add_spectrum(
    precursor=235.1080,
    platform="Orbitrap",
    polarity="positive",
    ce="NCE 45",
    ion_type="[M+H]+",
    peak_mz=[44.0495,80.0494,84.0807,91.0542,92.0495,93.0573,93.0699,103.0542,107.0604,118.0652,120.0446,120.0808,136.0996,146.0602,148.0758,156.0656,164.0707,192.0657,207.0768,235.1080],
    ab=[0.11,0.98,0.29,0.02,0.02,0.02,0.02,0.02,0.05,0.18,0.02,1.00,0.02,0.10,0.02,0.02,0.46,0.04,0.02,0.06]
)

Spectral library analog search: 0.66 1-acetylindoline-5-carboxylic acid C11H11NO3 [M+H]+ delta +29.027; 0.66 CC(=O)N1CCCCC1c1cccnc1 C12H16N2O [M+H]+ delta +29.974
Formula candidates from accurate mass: C12H14N2O3 (+1.2 ppm), C10H16F2N2S (+2.1 ppm), C9H15FN2O4 (-3.7 ppm), C7H15ClN6O (+4.9 ppm)
Predicted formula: C12H14N2O3
Identify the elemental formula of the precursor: C12H15N2O3+
Fragment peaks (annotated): 164.0707 C9H10NO2+, 120.0808 C8H10N+, 80.0494 C5H6N+
Which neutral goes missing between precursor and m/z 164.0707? C3H5NO
Structure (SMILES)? CCN1C(=O)CC(C(=O)O)C1c1cccnc1
